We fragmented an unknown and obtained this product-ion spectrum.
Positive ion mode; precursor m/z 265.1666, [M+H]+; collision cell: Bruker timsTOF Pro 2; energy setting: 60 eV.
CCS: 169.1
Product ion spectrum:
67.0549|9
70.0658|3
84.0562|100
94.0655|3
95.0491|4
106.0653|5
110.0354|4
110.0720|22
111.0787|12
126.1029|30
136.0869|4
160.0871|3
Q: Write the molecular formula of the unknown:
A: C13H20N4O2
Q: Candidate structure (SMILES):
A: CC(C)c1cc(NC(=O)C2CCCCC(=O)N2)[nH]n1
